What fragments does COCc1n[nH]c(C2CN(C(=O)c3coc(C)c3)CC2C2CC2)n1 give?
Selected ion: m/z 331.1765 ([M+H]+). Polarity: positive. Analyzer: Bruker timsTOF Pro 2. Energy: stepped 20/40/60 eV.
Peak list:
81.034 (52), 109.029 (999), 221.141 (21), 271.147 (24), 299.151 (165), 331.177 (912)
Ion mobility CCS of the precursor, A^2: 180.2
